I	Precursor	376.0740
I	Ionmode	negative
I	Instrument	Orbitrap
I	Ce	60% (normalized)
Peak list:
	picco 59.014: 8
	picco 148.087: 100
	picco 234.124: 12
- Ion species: [M+Cl]-
- Composition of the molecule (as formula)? C14H19N3O5S
- Give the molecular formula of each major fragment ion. 234.124 C12H16N3O2-, 148.087 C8H10N3-, 59.014 C2H3O2-
- What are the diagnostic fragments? 59.014 = acetate or sugar cross-ring ion
- Tentative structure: CC(=O)OC(C)(C)C(=O)Nc1ccc2c(c1)N(C)S(=O)(=O)N2C
